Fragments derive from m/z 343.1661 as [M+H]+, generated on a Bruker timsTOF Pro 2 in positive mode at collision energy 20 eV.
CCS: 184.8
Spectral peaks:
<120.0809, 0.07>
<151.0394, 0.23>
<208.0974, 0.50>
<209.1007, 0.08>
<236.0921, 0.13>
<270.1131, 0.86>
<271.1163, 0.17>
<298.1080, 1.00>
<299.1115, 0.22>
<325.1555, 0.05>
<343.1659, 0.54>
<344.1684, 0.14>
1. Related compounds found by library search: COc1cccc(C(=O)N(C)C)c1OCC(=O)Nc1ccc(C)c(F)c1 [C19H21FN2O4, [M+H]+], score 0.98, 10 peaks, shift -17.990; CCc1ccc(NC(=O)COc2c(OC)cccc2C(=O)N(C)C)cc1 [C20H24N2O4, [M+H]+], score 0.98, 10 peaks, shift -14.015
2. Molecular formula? C19H22N2O4
3. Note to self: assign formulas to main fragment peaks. 298.1080 C17H16NO4+; 270.1131 C16H16NO3+; 208.0974 C11H14NO3+
4. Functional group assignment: amide; methoxy; benzene ring
5. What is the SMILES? COc1cccc(C(=O)N(C)C)c1OCC(=O)Nc1ccc(C)cc1
